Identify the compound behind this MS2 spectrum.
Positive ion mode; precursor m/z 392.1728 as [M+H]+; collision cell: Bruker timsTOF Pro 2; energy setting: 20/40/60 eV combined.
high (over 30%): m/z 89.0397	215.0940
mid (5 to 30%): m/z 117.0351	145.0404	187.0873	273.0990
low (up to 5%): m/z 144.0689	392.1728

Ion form [M+H]+; neutral M computed as 392.1728 - 1.0073 = 391.1655.
Candidate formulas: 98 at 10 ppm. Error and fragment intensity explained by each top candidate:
C18H22FN5O4 -0.2 ppm, 100%
C19H26N3O4P -1.5 ppm, 100%
C20H26ClN3O3 -1.9 ppm, 100%
C21H21N5O3 +2.8 ppm, 100%
Tied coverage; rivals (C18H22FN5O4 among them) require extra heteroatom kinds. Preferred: C21H21N5O3, +2.8 ppm, RDBE 14.
Interpreting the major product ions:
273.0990 C13H13N4O3+, loss of C8H9N
215.0940 C11H11N4O+, loss of C10H11NO2
117.0351 C8H5O+, loss of C13H17N5O2
89.0397 C7H5+, loss of C14H17N5O3
Everything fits CC(C)OC(=O)c1cccc(-c2nnn(CC(=O)N3CCc4ccccc43)n2)c1, a C21H21N5O3 molecule.
